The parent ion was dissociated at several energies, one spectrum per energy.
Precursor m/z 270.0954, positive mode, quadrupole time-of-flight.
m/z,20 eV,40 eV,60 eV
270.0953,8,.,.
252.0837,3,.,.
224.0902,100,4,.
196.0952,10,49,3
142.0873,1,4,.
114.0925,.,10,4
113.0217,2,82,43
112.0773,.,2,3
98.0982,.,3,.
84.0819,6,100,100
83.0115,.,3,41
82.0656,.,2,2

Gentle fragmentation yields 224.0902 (C9H13F3NO2+) as the main ion, while stronger fragmentation makes 84.0819 (C5H10N+) the main ion.
ADDUCT	[M+H]+
FRAGMENTS	224.0902 C9H13F3NO2+, 196.0952 C8H13F3NO+, 113.0217 C3H4F3O+, 84.0819 C5H10N+, 83.0115 C2H2F3+
FORMULA	C10H14F3NO4
SMILES	O=C(O)C1CCCCN1C(=O)COCC(F)(F)F
